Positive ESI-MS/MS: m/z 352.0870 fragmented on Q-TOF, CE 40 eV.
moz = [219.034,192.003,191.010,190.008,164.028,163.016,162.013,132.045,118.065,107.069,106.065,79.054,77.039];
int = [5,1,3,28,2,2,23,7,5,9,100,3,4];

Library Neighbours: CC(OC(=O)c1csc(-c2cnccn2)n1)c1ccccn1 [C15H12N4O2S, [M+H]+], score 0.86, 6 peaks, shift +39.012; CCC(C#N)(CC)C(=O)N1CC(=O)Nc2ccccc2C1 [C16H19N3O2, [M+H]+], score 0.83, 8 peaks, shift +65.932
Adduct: [M+H]+
Neutral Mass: 351.0790
Formula: C17H13N5O2S
Fragments: 190.008 C8H4N3OS+; 162.013 C7H4N3S+; 132.045 C8H6NO+; 118.065 C8H8N+; 106.065 C7H8N+
Diagnostic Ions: 77.039 = phenyl
Smiles: O=C1CN(C(=O)c2cnc(-c3ncccn3)s2)Cc2ccccc2N1
